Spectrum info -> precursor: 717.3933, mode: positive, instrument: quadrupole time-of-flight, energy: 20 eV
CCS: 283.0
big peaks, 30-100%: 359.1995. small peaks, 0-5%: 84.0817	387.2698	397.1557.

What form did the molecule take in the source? [2M+H]+
Determine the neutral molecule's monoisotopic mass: 358.1917
What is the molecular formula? C18H23FN6O
Structural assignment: O=C(c1cn(C2CCNCC2)nn1)N1CCN(c2ccc(F)cc2)CC1
